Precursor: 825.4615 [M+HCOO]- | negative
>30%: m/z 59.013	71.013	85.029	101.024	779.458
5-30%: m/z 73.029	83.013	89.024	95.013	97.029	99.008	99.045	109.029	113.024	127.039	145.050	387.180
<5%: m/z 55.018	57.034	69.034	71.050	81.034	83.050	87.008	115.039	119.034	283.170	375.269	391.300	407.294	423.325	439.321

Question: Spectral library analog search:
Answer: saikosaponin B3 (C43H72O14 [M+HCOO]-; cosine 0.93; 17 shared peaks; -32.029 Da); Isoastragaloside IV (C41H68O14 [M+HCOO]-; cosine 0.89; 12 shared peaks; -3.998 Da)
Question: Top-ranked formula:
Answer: C42H68O13
Question: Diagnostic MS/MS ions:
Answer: 113.024 = hexuronic-acid or hexose ring fragment; 59.013 = acetate or sugar cross-ring ion
Question: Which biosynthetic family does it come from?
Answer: Terpenoids; Triterpenoids; Oleanane triterpenoids
Question: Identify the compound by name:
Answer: saikosaponin B
Question: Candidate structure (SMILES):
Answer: C1CC(OC2OC(C)C(O)C(OC3OC(CO)C(O)C(O)C3O)C2O)C(C)(CO)C2CCC3(C)C(C=CC4=C5CC(C)(C)CCC5(CO)C(O)CC43C)C12C
Question: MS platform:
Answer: Orbitrap ID-X
Question: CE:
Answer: stepped or merged NCE 15/20/60
